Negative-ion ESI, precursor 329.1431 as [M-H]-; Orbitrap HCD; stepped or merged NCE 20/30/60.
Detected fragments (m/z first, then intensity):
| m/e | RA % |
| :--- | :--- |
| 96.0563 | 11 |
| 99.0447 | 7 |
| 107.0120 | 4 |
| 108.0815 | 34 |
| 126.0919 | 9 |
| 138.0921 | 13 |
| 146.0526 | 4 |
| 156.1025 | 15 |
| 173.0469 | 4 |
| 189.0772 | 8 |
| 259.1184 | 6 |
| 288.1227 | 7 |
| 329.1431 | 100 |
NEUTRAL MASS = 330.1503
PRECURSOR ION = C14H19F2N4O3-
FORMULA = C14H20F2N4O3
GROUPS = urea; morpholine; pyrazole
SMILES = Cn1ncc(NC(=O)N2CCOC(C3CCCO3)C2)c1C(F)F
